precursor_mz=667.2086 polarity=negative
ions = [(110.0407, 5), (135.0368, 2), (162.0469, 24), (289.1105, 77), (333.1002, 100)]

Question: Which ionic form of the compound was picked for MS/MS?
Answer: [2M-H]-
Question: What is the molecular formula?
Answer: C15H15FN4O4
Question: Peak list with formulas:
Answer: 333.1002 C15H14FN4O4-, 162.0469 C8H5FN3-
Question: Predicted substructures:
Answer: carboxylic acid; amide; benzene ring; morpholine; aryl fluoride
Question: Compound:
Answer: 2-{4-[2-(4-fluorophenyl)-2H-1,2,3-triazole-4-carbonyl]morpholin-3-yl}acetic acid
Question: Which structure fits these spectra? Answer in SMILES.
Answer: O=C(O)CC1COCCN1C(=O)c1cnn(-c2ccc(F)cc2)n1
Question: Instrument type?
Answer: Bruker timsTOF Pro 2
Question: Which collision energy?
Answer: 40 eV
Question: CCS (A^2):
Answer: 235.0
